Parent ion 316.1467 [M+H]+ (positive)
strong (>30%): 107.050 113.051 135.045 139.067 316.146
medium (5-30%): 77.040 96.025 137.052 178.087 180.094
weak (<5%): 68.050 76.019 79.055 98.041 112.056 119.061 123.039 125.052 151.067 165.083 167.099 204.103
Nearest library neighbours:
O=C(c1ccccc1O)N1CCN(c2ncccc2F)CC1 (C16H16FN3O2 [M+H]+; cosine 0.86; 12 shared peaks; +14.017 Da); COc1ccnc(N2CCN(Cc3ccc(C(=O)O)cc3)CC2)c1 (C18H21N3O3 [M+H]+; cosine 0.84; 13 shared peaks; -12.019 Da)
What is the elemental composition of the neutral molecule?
C17H18FN3O2
Give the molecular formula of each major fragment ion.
139.067 C7H8FN2+; 135.045 C8H7O2+; 107.050 C7H7O+
Write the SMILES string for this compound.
O=C(O)c1ccc(CN2CCN(c3ncccc3F)CC2)cc1
Which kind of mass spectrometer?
Bruker timsTOF Pro 2
Energy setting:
stepped 20/40/60 eV
CCS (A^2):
175.4
